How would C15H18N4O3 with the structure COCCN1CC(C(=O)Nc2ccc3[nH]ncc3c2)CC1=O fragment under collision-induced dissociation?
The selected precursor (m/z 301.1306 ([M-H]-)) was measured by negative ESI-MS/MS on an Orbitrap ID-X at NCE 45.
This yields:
132.0561(100) [C7H6N3-]
186.0666(63) [C10H8N3O-]
214.0615(58) [C11H8N3O2-]
301.1302(34) [C15H17N4O3-]
156.0659(27) [C7H10NO3-]
158.0354(26) [C8H4N3O-]
131.0485(23) [C7H5N3-]
144.0564(13) [C8H6N3-]
103.0422(11)
82.0297(11) [C4H4NO-]
41.9981(11) [CNO-]
105.0453(10) [C6H5N2-]
